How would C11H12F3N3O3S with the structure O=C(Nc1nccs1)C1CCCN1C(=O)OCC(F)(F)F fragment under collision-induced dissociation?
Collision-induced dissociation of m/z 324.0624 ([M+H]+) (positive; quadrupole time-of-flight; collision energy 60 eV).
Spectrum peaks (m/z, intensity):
196.0592	25
153.0531	14
152.0694	10	C6H9F3N+
150.0535	4	C6H7F3N+
126.9974	27
113.0217	3
110.0223	59	C3H3F3N+
101.0177	10
83.0114	100	C2H2F3+
70.0666	6	C4H8N+
